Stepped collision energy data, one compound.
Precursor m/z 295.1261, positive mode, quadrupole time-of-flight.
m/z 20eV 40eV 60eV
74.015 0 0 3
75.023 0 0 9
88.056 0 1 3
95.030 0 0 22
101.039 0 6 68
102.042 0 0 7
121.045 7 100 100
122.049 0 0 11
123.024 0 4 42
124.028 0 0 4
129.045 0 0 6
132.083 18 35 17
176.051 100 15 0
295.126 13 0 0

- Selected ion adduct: [M+H]+
- Peak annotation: 132.083 C6H11FNO+, 95.030 C6H4F+
- What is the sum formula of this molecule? C15H16F2N2O2
- SMILES: OCC1CC(F)CN1Cc1ncc(-c2ccc(F)cc2)o1
